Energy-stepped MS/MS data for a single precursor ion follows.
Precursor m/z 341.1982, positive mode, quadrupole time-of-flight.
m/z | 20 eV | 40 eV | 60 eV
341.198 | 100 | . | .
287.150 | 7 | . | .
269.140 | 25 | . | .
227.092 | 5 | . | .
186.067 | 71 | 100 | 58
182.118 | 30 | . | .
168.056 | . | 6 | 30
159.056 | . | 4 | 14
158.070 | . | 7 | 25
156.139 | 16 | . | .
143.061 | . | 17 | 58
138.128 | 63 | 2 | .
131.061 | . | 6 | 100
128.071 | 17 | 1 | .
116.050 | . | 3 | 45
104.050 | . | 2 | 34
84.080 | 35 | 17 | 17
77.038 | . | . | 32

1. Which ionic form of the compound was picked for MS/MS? [M+H]+
2. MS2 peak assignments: 269.140 C15H17N4O+; 186.067 C10H8N3O+; 182.118 C10H16NO2+; 168.056 C10H6N3+; 158.070 C9H8N3+; 156.139 C9H18NO+; 143.061 C9H7N2+; 138.128 C9H16N+
3. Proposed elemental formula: C19H24N4O2
4. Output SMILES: C1CN(C(=O)Nc2cnn(-c3ccccc3)c2)CCC1OC1CCC1
